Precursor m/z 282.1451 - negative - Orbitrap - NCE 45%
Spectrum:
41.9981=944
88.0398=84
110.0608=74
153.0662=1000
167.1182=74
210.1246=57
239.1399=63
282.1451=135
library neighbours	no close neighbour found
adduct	[M-H]-
formula	C13H21N3O4
fragments	153.0662 C7H9N2O2-; 88.0398 C3H6NO2-; 41.9981 CNO-
diagnostic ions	41.9981 = cyanate
groups	amide; imide; methoxy; urea
smiles	COCC(=O)NCCCN1C(=O)NC2(CCCC2)C1=O
